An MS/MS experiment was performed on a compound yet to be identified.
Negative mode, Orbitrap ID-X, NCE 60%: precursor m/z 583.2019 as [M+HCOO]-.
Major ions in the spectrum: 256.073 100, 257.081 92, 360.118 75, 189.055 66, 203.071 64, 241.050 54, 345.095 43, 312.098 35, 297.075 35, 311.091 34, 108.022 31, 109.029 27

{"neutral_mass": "538.2050", "formula": "C26H34O12", "class": "Lignans, neolignans and related compounds > Lignan glycosides", "smiles": "COc1cc2c(cc1O)C(c1ccc(OC3OC(CO)C(O)C(O)C3O)c(OC)c1)C(CO)C(O)(CO)C2", "name": "(+)-Cycloolivil glucoside"}
